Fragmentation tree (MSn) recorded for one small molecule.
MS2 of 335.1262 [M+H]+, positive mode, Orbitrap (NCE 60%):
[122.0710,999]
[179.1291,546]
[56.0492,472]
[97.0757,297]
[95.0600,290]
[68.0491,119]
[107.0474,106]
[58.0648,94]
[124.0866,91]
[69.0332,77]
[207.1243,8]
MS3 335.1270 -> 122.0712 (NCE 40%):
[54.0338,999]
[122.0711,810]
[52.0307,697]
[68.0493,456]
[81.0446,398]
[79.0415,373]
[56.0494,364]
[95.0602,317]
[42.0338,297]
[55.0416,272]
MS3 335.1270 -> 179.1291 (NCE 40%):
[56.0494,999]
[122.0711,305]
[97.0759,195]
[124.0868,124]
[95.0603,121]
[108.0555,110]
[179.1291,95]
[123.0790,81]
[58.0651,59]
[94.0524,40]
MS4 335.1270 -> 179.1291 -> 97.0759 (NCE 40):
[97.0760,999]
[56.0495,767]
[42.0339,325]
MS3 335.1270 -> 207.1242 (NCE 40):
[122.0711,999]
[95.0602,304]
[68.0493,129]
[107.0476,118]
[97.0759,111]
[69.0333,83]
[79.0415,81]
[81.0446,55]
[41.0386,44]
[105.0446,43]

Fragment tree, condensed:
C16H20ClN4O2+ -(C10H12ClNO2)-> C6H8N3+
C16H20ClN4O2+ -(C7H5ClO2)-> C9H15N4+ -(C4H6N2)-> C5H9N2+
C16H20ClN4O2+ -(C6H5ClO)-> C10H15N4O+
formula	C16H19ClN4O2
smiles	c1cc(Cl)ccc1OC(C)(C)C(=O)NN=Cc1cnn(C)c1C
